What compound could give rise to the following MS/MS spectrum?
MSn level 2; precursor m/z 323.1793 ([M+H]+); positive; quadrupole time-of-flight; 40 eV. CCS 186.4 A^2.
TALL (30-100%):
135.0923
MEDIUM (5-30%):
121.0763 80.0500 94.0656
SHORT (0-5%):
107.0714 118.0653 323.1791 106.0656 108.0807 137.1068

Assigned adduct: [M+H]+. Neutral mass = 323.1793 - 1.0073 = 322.1720 Da.
Taking C17H26N2O2S from the 29 candidates at 10 ppm (+1.6 ppm error, RDBE 6).
Product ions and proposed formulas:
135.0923 C8H11N2+, loss of C9H16O2S
121.0763 C7H9N2+, loss of C10H18O2S
94.0656 C6H8N+, loss of C11H19NO2S
80.0500 C5H6N+, loss of C12H21NO2S
Conclusion: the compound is CC(c1ccncc1)N(C)S(=O)(=O)CC1CC2CCCCC21, formula C17H26N2O2S.
